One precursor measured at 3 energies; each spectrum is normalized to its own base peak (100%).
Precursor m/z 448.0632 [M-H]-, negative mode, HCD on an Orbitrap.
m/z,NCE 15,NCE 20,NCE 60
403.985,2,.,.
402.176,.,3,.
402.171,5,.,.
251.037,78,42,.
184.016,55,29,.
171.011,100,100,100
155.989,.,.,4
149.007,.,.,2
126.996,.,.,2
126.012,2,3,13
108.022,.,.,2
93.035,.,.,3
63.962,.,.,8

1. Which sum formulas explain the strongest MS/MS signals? 171.011 C7H7O3S-
2. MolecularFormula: C21H20ClNO6S
3. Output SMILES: COc1ccc(S(=O)(=O)C(CNC(=O)COc2ccc(Cl)cc2)c2ccco2)cc1
